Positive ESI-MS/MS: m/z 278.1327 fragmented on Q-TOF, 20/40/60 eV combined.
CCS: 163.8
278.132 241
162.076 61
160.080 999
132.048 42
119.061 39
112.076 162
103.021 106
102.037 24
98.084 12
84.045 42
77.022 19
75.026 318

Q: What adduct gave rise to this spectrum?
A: [M+H]+
Q: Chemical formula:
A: C14H19N3OS
Q: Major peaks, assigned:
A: 160.080 C7H14NOS+, 112.076 C6H10NO+, 75.026 C3H7S+
Q: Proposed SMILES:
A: CSCCC(=O)NCCCn1cnc2ccccc21
